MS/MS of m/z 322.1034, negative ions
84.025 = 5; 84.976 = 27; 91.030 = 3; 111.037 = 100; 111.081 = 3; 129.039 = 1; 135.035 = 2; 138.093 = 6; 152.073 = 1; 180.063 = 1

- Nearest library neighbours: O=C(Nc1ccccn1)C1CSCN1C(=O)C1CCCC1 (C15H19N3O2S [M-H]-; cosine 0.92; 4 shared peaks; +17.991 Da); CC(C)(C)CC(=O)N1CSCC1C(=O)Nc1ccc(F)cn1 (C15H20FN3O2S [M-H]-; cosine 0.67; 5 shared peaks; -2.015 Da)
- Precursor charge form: [M-H]-
- Formula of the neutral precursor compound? C15H18FN3O2S
- Substructures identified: amide; thioether; pyridine; aryl fluoride
- Resolved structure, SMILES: O=C(Nc1ccc(F)cn1)C1CSCN1C(=O)C1CCCC1
- Compound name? 3-cyclopentanecarbonyl-N-(5-fluoropyridin-2-yl)-1,3-thiazolidine-4-carboxamide
- MS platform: Bruker timsTOF Pro 2
- CE: 60 eV
- Collision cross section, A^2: 175.5
